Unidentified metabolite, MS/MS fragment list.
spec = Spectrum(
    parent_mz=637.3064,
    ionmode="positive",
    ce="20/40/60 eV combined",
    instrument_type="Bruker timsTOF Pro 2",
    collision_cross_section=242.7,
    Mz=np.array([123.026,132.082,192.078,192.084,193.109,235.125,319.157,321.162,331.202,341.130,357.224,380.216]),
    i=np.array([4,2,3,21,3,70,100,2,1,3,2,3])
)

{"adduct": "[2M+H]+", "precursor_ion": "C32H39F2N8O4+", "formula": "C16H19FN4O2", "smiles": "Cc1nnc(CN2CCCN(C(=O)c3ccc(F)cc3)CC2)o1"}
